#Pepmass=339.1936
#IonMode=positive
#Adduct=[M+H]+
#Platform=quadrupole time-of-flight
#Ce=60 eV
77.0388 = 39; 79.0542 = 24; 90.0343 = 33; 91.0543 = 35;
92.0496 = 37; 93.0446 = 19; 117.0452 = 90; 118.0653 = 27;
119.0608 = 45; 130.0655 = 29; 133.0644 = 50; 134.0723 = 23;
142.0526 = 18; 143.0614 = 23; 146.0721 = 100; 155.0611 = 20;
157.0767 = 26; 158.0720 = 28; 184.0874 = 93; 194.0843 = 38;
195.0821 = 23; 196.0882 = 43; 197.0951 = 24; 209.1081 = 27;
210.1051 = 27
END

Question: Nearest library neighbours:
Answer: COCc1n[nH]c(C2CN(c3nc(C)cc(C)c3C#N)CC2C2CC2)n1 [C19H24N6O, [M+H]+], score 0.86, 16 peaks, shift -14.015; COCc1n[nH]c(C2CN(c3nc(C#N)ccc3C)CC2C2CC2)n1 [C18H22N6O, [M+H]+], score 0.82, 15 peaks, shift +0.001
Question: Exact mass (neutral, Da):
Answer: 338.1855
Question: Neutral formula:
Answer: C18H22N6O
Question: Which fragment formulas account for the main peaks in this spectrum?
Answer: 196.0882 C12H10N3+, 194.0843 C13H10N2+, 184.0874 C11H10N3+, 146.0721 C8H8N3+, 119.0608 C7H7N2+, 117.0452 C7H5N2+, 92.0496 C6H6N+, 77.0388 C6H5+
Question: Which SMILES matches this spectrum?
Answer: COCc1n[nH]c(C2CN(c3nc(C)ccc3C#N)CC2C2CC2)n1
